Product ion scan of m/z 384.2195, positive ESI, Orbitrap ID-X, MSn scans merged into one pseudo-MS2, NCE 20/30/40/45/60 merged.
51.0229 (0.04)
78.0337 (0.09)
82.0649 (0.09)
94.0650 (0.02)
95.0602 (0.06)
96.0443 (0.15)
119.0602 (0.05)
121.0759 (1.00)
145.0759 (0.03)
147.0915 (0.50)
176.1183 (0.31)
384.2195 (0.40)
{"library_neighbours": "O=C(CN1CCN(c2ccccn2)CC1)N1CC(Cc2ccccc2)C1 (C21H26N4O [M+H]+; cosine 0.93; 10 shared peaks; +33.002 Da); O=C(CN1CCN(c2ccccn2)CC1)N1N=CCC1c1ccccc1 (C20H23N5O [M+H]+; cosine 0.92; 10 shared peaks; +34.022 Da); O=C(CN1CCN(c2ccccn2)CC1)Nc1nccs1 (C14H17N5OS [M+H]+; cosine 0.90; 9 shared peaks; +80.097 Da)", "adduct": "[M+H]+", "candidate_formulas": "C21H26FN5O (+0.2 ppm), C16H26F5N5 (+3.6 ppm), C20H31ClFN3O (-4.6 ppm), C16H29N7O2S (+4.9 ppm); 23 CHNOPSFCl formulas within 5 ppm", "formula": "C21H26FN5O", "smiles": "CN1CCCN(C(=O)CN2CCN(c3ccccn3)CC2)c2ccc(F)cc21"}
